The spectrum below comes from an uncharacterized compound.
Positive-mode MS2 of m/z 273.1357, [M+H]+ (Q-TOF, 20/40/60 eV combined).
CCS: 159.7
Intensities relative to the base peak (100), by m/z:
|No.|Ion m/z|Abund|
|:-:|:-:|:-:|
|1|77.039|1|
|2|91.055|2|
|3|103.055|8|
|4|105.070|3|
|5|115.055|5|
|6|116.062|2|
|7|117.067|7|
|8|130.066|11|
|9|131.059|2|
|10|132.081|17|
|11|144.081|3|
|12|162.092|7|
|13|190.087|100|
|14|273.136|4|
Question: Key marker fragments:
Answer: 91.055 = benzyl/tropylium
Question: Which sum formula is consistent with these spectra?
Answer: C14H16N4O2
Question: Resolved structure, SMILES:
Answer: C(=O)(O)C1CN(Cc2nncn2C)Cc2ccccc21
Question: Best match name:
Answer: 2-[(4-methyl-4H-1,2,4-triazol-3-yl)methyl]-1,2,3,4-tetrahydroisoquinoline-4-carboxylic acid
